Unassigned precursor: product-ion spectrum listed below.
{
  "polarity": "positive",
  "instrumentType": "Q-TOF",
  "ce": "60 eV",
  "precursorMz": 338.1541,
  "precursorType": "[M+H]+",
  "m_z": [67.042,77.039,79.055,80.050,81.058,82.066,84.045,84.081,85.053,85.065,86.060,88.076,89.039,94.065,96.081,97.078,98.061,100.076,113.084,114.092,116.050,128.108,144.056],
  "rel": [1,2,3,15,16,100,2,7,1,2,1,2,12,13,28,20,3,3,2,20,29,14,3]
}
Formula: C16H23N3O3S
Smiles: C1(OC)CC(CN(C)S(=O)(=O)c2cccc(C)c2C#N)N(C)C1
